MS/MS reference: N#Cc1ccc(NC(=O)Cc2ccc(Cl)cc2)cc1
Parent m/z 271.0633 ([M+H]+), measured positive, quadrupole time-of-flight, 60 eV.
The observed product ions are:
65.0385 | 0.05
72.9839 | 0.02
75.0234 | 0.03 "C6H3+"
89.0387 | 0.45 "C7H5+"
90.0462 | 0.16 "C7H6+"
92.0495 | 0.14 "C6H6N+"
99.0001 | 0.23
102.0341 | 0.10 "C7H4N+"
118.0531 | 0.05 "C7H6N2+"
119.0605 | 0.07 "C7H7N2+"
125.0158 | 1.00 "C7H6Cl+"
